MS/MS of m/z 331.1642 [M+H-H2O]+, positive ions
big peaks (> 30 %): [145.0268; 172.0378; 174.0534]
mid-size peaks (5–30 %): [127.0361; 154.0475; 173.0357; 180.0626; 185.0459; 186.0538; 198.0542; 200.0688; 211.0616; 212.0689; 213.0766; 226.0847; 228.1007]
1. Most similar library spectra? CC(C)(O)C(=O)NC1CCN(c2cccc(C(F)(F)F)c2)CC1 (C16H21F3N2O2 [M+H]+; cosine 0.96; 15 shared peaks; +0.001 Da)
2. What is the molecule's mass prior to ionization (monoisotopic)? 348.1685
3. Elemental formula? C18H24N2O5
4. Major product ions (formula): 200.0688 C12H10NO2+, 174.0534 C10H8NO2+, 172.0378 C10H6NO2+
5. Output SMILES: COC(C)(C(=O)O)C(=O)Nc1ccc(C(=O)NC2CCCCC2)cc1
6. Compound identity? 2-{[4-(cyclohexylcarbamoyl)phenyl]carbamoyl}-2-methoxy-2-methylacetic acid
7. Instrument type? Bruker timsTOF Pro 2
8. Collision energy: 60 eV
9. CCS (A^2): 175.8
